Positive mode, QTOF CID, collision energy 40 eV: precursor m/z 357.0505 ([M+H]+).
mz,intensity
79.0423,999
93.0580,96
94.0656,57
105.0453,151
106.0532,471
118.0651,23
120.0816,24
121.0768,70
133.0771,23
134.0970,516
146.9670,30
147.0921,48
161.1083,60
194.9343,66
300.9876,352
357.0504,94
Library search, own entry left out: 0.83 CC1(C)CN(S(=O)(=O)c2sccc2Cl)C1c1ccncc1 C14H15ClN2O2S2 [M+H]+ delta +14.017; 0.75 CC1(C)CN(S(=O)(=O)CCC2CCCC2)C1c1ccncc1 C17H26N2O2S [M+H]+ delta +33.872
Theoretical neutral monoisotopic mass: 356.0420
Neutral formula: C15H17ClN2O2S2
m/z 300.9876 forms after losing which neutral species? C4H8
What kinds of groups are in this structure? sulfonamide; pyridine; thiophene; aryl chloride
Resolved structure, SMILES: Cc1cc(S(=O)(=O)N2CC(C)(C)C2c2cccnc2)sc1Cl
Can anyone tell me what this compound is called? 3-{1-[(5-chloro-4-methylthiophen-2-yl)sulfonyl]-3,3-dimethylazetidin-2-yl}pyridine
